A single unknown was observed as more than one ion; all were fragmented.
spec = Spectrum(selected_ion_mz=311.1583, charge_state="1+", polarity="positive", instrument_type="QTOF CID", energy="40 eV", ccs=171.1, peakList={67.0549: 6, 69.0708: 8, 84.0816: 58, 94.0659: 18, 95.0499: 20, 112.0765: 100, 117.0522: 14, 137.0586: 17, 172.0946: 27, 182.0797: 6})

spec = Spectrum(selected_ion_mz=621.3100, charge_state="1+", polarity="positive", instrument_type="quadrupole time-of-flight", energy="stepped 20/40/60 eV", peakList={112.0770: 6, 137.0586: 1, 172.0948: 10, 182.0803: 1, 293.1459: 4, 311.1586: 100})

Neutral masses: 310.1510 from 311.1583 as [M+H]+; 310.1514 from 621.3100 as [2M+H]+.
1. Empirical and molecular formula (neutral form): C13H21F3N2O3
2. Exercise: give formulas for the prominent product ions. from the [M+H]+ precursor, 172.0946 C6H13F3NO+, 137.0586 C8H9O2+, 117.0522 C6H7F2+, 112.0765 C6H10NO+, 84.0816 C5H10N+
3. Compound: 7-oxo-N-[(2S,3S)-1,1,1-trifluoro-2-hydroxy-4-methylpentan-3-yl]azepane-2-carboxamide
4. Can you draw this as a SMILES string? CC(C)C(NC(=O)C1CCCCC(=O)N1)C(O)C(F)(F)F
